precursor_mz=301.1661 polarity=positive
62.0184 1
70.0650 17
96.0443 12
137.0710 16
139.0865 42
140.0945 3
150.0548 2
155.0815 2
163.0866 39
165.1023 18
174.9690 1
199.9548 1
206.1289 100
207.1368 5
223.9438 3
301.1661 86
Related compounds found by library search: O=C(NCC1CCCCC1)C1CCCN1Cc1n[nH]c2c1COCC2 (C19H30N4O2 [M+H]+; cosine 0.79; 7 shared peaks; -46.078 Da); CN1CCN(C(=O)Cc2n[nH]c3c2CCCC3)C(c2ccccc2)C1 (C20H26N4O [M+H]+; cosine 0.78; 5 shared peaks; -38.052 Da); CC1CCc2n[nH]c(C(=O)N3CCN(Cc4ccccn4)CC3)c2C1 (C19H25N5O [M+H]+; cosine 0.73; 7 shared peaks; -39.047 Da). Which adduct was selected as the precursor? [M+H]+. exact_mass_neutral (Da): 300.1586. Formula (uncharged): C16H20N4O2. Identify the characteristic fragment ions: 70.0650 = pyrrolinium (proline/pyrrolidine immonium). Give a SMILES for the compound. c1cncc(OC2CCN(Cc3n[nH]c4c3COCC4)C2)c1. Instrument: Orbitrap ID-X. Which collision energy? 20% (normalized).
